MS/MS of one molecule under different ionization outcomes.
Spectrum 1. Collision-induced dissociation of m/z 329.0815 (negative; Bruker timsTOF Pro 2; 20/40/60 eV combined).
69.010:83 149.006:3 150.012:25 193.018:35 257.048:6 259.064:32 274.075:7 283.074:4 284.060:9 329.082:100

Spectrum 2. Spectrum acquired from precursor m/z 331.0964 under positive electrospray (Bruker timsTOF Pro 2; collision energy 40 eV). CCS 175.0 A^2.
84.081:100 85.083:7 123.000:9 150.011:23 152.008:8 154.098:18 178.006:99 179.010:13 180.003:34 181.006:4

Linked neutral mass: 330.0888 from 329.0815 as [M-H]-, 330.0891 from 331.0964 as [M+H]+
{"formula": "C16H15ClN4O2", "fragments": "from the [M-H]- precursor, 283.074 C15H12ClN4-; 259.064 C14H12ClN2O-; 193.018 C9H6ClN2O-; 150.012 C8H5ClN-; 69.010 C2HN2O-", "smiles": "O=C(c1cc2cc(Cl)ccc2[nH]1)N1CCCCC1c1ncon1"}
